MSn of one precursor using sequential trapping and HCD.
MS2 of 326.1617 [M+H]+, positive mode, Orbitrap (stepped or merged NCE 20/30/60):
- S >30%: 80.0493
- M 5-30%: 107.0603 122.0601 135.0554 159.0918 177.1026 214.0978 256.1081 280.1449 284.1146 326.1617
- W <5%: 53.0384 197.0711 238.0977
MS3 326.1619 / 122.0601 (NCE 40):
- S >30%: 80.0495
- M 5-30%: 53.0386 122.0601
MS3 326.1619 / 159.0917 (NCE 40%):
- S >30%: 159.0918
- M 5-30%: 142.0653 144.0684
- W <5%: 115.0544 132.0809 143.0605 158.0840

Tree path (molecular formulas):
C17H20N5O2+, minus C10H12N4O gives C7H8NO+
Q: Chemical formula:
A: C17H19N5O2
Q: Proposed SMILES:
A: CC(C)n1nnc2ccc(NC(=O)CCn3cccc3)cc2c1=O
